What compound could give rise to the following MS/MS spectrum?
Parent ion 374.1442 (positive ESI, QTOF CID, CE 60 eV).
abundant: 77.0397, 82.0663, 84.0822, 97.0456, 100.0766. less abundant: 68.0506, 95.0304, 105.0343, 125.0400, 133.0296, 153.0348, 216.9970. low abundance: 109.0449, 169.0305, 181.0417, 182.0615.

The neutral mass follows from [M+H]+ as 374.1442 - 1.0073 = 373.1369 Da.
Q: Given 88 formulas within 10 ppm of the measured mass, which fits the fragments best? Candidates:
C17H22ClF2N3O2 +0.2 ppm, 100%
C16H22F2N3O3P +0.6 ppm, 100%
C15H18F3N5O3 +2.0 ppm, 100%
C17H24FNO5S +2.7 ppm, 100%
In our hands C17H24FNO5S and C15H18F3N5O3 covered the product ions equally; we went with C17H24FNO5S (+2.7 ppm, RDBE 6).
Going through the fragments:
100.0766 C5H10NO+, loss of C12H15FO4S
97.0456 C6H6F+, loss of C11H19NO5S
95.0304 C6H4F+, loss of C11H21NO5S
84.0822 C5H10N+, loss of C12H15FO5S; tetrahydropyridinium (piperidine type)
82.0663 C5H8N+, loss of C12H17FO5S
Matched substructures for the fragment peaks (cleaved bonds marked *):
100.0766 *OC1CCN(*)CC1
84.0822 *C1CCN(*)CC1
82.0663 *C1CCN(*)CC1
Identified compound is 2-fluoro-5-methyl-3-{[4-(2-methylpropoxy)piperidin-1-yl]sulfonyl}benzoic acid; C17H24FNO5S; Cc1cc(C(=O)O)c(F)c(S(=O)(=O)N2CCC(OCC(C)C)CC2)c1
